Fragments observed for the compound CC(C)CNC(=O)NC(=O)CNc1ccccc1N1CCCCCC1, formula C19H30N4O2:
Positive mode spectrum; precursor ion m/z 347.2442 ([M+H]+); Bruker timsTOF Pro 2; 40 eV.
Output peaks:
m/z (Th): 119.061 133.077 145.077 187.124 188.131 190.147 203.155 274.156
int: 0.10 0.25 0.13 0.16 0.20 0.18 1.00 0.67
assignment: [C7H7N2+] [C8H9N2+] [C9H9N2+] [C12H15N2+] [C12H16N2+] [C12H18N2+] [C13H19N2+] [C15H20N3O2+]
Ion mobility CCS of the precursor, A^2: 190.7
